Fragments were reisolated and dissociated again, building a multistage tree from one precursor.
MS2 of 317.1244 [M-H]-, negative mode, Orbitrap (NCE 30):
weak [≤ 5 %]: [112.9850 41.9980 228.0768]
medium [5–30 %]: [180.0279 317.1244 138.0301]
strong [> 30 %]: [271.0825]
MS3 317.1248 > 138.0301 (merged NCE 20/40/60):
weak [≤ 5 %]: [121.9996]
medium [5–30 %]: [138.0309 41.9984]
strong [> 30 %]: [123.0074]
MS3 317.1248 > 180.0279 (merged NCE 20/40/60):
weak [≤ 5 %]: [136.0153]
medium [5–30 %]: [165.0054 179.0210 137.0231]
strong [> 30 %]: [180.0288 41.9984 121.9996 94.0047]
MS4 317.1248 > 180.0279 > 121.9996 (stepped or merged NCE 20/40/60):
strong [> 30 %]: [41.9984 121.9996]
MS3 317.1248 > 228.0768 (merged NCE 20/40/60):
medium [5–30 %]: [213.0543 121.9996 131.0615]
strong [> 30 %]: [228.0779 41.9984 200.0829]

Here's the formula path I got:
C15H17N4O4- -(C10H13NO2)-> C5H4N3O2-
C15H17N4O4- -(C9H13O)-> C6H4N4O3- -(C2H4NO)-> C4N3O2-
C15H17N4O4- -(C3H7NO2)-> C12H10N3O2-
1. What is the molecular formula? C15H18N4O4
2. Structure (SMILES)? CCOC(=O)N(C)c1c(N)n(Cc2ccccc2)c(=O)[nH]c1=O
